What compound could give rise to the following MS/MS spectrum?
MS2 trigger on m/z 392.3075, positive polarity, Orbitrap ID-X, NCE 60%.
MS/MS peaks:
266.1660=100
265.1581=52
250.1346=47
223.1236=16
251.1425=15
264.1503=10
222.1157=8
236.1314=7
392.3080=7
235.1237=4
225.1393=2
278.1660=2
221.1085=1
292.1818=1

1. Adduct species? [M]+
2. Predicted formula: C26H38N3+
3. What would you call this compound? 3,6-Bis(dimethylamino)-10-nonylacridinium
4. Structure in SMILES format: CCCCCCCCC[n+]1c2cc(N(C)C)ccc2cc2ccc(N(C)C)cc21
